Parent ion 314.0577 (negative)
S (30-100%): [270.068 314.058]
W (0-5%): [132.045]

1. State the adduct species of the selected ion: [M-H]-
2. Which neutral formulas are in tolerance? C15H16ClF2NS (-3.3 ppm), C9H15ClF5NO3 (-3.4 ppm), C10H19ClNO6P (+3.6 ppm), C17H14ClNO3 (-4.0 ppm); 33 CHNOPSFCl formulas within 5 ppm
3. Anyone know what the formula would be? C17H14ClNO3
4. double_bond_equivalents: 11
5. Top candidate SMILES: O=C(O)CN1C(=O)C(Cc2ccc(Cl)cc2)c2ccccc21
6. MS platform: Orbitrap ID-X
7. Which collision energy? 20% (normalized)
